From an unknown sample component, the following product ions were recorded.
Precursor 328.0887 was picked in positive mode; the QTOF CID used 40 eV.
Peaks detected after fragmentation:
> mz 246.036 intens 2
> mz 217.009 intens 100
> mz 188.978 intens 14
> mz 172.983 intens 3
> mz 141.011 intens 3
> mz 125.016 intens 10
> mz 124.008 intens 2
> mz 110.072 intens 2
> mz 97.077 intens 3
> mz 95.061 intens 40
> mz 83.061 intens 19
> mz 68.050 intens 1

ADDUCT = [M+H]+
FORMULA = C14H18ClN3O2S
SMILES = CCS(=O)(=O)c1cc(Cl)cc(CNCc2cnn(C)c2)c1
